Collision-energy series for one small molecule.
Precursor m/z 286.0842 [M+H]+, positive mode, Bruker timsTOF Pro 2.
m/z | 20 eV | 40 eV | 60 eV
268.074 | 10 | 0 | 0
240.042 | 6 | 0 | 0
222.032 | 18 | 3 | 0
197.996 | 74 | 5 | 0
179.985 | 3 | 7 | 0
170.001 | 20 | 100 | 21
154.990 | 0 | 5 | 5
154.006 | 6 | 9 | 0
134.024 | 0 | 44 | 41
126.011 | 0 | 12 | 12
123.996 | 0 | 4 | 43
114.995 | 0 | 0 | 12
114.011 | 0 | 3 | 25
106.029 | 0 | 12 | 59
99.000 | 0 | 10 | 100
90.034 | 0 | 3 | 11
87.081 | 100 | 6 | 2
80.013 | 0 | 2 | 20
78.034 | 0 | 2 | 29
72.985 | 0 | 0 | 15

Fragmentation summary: 222.032 C11H9ClNO2+, 197.996 C8H5ClNO3+, 170.001 C7H5ClNO2+, 134.024 C7H4NO2+, 126.011 C6H5ClN+, 123.996 C6H3ClN+, 106.029 C6H4NO+, 90.034 C6H4N+
Give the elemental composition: C13H16ClNO4
Name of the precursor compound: 2-chloro-5-(2-ethoxybutanamido)benzoic acid
Translate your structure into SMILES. OC(=O)c1cc(NC(=O)C(CC)OCC)ccc1Cl
